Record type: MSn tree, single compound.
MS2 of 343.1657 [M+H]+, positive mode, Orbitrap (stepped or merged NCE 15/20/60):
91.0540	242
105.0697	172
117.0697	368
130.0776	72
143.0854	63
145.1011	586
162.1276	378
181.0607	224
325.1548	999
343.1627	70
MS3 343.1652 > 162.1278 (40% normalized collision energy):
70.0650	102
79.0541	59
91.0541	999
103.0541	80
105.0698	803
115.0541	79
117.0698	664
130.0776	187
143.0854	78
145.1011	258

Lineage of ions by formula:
C19H23N2O4+ -(C8H7NO4)-> C11H16N+
What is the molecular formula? C19H22N2O4
Give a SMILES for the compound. CC(O)(CCc1ccccc1)CNC(=O)Nc1ccc2c(c1)OCO2
